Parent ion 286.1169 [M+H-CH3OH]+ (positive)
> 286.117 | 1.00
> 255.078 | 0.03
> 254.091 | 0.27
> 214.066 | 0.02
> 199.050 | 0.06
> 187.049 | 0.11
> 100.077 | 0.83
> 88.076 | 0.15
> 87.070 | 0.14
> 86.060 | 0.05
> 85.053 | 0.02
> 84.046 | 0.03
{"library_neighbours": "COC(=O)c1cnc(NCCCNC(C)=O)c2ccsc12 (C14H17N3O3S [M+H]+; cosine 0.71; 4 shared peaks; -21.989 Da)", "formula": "C14H18F3N3O2", "precursor_ion": "C13H15F3N3O+", "fragments": "254.091 C12H11F3N3+, 187.049 C8H6F3N2+, 100.077 C5H10NO+, 88.076 C4H10NO+, 87.070 C4H9NO+", "groups": "methoxy, tertiary amine, benzene ring, imidazole, trifluoromethyl", "smiles": "COC(CN(C)Cc1nc2cc(C(F)(F)F)ccc2[nH]1)OC", "instrument": "Bruker timsTOF Pro 2", "collision_energy": "20 eV", "ccs": "169.4"}
